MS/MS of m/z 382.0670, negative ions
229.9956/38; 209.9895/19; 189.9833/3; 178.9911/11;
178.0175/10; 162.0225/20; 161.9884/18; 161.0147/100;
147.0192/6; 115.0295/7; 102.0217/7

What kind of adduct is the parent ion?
[M-H]-
Give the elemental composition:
C16H15F2N3O4S
Fragment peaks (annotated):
161.0147 C8H2FN2O-; 115.0295 C7H3N2-; 102.0217 C6H2N2-
Identify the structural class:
Organoheterocyclic compounds > Benzimidazoles > Sulfinylbenzimidazoles
What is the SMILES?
COc1ccnc(C[S+]([O-])c2nc3ccc(OC(F)F)cc3[nH]2)c1OC
Putative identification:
pantoprazole
MS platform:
Orbitrap ID-X
Collision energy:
NCE 60%
